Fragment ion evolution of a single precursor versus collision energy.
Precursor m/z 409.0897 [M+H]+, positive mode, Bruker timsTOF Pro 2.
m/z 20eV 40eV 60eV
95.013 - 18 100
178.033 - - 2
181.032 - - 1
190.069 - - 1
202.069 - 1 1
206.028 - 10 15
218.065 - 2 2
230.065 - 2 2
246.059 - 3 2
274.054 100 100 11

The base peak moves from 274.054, C14H12NO3S+, at the lowest energy to 95.013, C5H3O2+, at the highest.
Question: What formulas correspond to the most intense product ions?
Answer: 274.054 C14H12NO3S+, 206.028 C10H8NO2S+, 95.013 C5H3O2+
Question: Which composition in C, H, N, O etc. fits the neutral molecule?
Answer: C18H20N2O5S2
Question: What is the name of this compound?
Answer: N-{3-[(1,1-dioxo-1lambda6-thiolan-3-yl)carbamoyl]-4,5,6,7-tetrahydro-1-benzothiophen-2-yl}furan-2-carboxamide
Question: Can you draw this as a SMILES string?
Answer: O=C(Nc1sc2c(c1C(=O)NC1CCS(=O)(=O)C1)CCCC2)c1ccco1
